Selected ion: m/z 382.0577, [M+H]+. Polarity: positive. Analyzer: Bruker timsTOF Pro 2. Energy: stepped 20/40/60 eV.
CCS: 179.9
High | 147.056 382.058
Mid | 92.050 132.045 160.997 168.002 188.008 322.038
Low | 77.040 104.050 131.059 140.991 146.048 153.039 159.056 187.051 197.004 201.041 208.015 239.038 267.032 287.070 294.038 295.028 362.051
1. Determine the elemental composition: C17H11ClF3N3O2
2. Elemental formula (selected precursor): C17H12ClF3N3O2+
3. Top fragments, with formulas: 322.038 C17H9ClN3O2+; 187.051 C10H7N2O2+
4. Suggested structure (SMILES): c12ccccc1n(CC(=O)Nc1c(Cl)cccc1C(F)(F)F)ncc2=O
